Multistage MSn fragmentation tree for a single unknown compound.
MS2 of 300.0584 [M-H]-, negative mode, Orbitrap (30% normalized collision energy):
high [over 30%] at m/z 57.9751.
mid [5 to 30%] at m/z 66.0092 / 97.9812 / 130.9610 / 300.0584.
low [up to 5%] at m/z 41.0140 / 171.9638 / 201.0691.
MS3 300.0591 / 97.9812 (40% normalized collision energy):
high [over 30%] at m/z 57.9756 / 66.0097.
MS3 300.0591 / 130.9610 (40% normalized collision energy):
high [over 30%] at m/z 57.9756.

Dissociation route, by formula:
C10H14N5O2S2-, minus C8H14N2O2S gives C2N3S-
C10H14N5O2S2-, minus C8H13N2O2 gives C2HN3S2-
Formula: C10H15N5O2S2
Smiles: NC(=O)C1CCN(C(=O)CSc2nnc(N)s2)CC1
Name: 1-{[(5-amino-1,3,4-thiadiazol-2-yl)sulfanyl]acetyl}piperidine-4-carboxamide
